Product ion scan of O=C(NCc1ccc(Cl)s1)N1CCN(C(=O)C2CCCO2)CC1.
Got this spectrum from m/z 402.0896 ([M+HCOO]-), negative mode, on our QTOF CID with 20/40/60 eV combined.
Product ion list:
114.056 8
153.103 3
155.083 4
183.113 52
320.105 2
356.084 100
